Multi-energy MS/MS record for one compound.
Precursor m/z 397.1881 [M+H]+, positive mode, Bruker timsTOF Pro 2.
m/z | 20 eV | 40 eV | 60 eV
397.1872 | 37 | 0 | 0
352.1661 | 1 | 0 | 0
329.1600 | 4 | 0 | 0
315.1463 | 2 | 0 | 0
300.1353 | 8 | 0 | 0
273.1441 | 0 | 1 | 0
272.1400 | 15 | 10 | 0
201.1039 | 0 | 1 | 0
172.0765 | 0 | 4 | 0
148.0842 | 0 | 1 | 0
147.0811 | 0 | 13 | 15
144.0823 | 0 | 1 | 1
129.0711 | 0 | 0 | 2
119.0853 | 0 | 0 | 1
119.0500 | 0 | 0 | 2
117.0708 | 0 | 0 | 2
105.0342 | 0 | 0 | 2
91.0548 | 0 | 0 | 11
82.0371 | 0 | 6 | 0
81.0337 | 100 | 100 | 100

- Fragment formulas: 272.1400 C15H18N3O2+, 147.0811 C10H11O+, 91.0548 C7H7+, 81.0337 C5H5O+
- Predicted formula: C21H24N4O4
- Give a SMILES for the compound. CCn1c(C2OCCC2c2ccccc2)nn(CC(=O)NCc2ccco2)c1=O
